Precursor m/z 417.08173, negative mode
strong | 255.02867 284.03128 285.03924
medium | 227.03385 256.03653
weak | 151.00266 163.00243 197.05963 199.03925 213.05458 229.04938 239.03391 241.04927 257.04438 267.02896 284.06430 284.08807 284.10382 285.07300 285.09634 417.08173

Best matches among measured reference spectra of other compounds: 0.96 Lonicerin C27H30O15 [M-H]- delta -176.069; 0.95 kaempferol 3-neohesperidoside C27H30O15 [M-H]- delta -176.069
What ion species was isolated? [M-H]-
Neutral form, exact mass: 418.0900
Formulas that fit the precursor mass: C16H18Cl2F2N6O (+0.7 ppm), C20H18O10 (-2.4 ppm), C16H23ClN4O3S2 (-2.4 ppm); 134 CHNOPSFCl formulas within 5 ppm
Suggest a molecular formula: C20H18O10
Identify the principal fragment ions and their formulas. 285.03924 C15H9O6-, 284.03128 C15H8O6-, 257.04438 C14H9O5-, 256.03653 C14H8O5-, 255.02867 C14H7O5-
What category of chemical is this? Flavonoids / Flavonoid glycosides
From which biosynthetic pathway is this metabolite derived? Shikimates and Phenylpropanoids / Flavonoids / Flavonols
Structure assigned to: Juglanin
Best-matching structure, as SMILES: O=c1c(OC2OC(CO)C(O)C2O)c(-c2ccc(O)cc2)oc2cc(O)cc(O)c12
Which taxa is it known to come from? Rosa gallica, Polygonum aviculare, among others
MS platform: Orbitrap ID-X
Energy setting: NCE 45
